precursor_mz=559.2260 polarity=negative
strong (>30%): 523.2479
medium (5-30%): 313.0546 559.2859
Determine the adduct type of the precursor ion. [M+Cl]-. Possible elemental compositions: C27H36N6O3S (-0.7 ppm), C27H41F5S2 (-0.7 ppm), C25H30F2N10O (-1.2 ppm), C28H45O3PS2 (+3.5 ppm); 143 CHNOPSFCl formulas within 5 ppm. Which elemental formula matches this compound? C27H36N6O3S. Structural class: Benzene and substituted derivatives / Benzenesulfonamides. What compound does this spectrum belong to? Fedratinib. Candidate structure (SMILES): CC(C)(C)NS(=O)(=O)c1cccc(Nc2nc(Nc3ccc(OCCN4CCCC4)cc3)ncc2C)c1. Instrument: Orbitrap ID-X. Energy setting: 20% (normalized).
